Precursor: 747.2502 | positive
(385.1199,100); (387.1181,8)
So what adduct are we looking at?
[2M+Na]+
Formula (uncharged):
C18H22N2O4S
Which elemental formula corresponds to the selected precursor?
C36H44N4NaO8S2+
Instrument:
Bruker timsTOF Pro 2
Collision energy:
40 eV
CCS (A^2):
265.7
